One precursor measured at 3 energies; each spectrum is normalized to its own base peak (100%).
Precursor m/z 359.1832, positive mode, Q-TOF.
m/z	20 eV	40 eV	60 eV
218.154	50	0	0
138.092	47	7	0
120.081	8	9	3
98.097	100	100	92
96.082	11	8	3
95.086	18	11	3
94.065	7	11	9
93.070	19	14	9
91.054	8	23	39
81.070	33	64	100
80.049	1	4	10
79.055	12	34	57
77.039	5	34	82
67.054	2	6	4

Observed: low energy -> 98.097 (C6H12N+) base peak; high energy -> 81.070 (C6H9+) base peak.
Question: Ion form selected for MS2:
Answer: [M+H]+
Question: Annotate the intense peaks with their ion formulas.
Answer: 218.154 C14H20NO+, 138.092 C8H12NO+, 98.097 C6H12N+, 96.082 C6H10N+, 95.086 C7H11+, 94.065 C6H8N+, 93.070 C7H9+, 91.054 C7H7+
Question: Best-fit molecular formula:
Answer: C17H22N6O3
Question: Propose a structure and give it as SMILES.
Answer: C#CCCC1(CCC(=O)NC2CCCCC2n2cc(C(=O)O)nn2)N=N1
